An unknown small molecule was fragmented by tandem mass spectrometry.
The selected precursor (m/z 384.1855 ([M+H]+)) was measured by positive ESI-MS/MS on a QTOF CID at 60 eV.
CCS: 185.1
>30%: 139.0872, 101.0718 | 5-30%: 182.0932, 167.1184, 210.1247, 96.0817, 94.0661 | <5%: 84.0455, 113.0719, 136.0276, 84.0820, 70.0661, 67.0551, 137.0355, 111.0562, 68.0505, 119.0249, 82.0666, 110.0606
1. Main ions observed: 167.1184 C9H15N2O+, 101.0718 C4H9N2O+, 96.0817 C6H10N+, 84.0455 C4H6NO+
2. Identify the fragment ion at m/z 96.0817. C6H10N+
3. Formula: C17H23F2N5O3
4. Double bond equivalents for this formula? 8
5. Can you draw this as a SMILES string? FC(F)COc1ncccc1NC(=O)N1CCC(N2CCCNC2=O)CC1
